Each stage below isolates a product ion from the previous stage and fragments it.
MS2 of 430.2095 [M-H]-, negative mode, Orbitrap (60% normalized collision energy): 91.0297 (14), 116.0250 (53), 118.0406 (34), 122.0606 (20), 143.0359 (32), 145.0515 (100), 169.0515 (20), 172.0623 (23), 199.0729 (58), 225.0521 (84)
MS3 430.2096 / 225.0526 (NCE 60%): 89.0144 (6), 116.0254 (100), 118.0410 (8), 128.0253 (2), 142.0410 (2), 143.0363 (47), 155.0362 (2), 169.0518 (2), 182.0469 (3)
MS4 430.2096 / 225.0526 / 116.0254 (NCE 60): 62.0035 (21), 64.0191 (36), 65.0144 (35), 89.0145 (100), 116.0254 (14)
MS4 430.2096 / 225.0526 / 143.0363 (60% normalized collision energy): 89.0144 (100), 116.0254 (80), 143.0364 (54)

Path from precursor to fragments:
C22H24N9O-, minus C12H19N3 gives C10H5N6O-, minus C4H3N3O gives C6H2N3-
formula	C22H25N9O
smiles	CN1CCN(Cc2ccc(NC(=O)c3[nH]ncc3Nc3ncnc4[nH]ccc34)cc2)CC1
